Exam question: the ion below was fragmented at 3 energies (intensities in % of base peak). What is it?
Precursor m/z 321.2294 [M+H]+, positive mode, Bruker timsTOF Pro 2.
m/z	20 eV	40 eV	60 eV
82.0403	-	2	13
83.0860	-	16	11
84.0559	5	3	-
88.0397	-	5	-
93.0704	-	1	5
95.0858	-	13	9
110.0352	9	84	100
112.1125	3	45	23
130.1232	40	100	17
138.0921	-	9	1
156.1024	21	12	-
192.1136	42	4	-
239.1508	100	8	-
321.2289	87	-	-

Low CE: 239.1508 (C11H19N4O2+) most intense. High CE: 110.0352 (C4H4N3O+) most intense.
Key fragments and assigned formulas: 239.1508 C11H19N4O2+, 192.1136 C10H14N3O+, 156.1024 C8H14NO2+, 130.1232 C7H16NO+, 112.1125 C7H14N+, 110.0352 C4H4N3O+, 95.0858 C7H11+, 83.0860 C6H11+. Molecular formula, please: C17H28N4O2. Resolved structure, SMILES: O=C(Nc1ccn(C2CCCCC2)n1)N1CCCC(CO)CC1. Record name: N-(1-cyclohexyl-1H-pyrazol-3-yl)-4-(hydroxymethyl)azepane-1-carboxamide.
